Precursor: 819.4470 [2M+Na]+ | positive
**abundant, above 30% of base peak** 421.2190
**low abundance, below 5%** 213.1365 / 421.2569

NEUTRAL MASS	398.2293
FORMULA	C20H29F3N4O
SMILES	CN(c1ccccc1)C1CCN(C(=O)NCC2CCN(CC(F)(F)F)C2)CC1
NAME	4-[methyl(phenyl)amino]-N-{[1-(2,2,2-trifluoroethyl)pyrrolidin-3-yl]methyl}piperidine-1-carboxamide
INSTRUMENT	Bruker timsTOF Pro 2
COLLISION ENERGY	40 eV
CCS	281.7
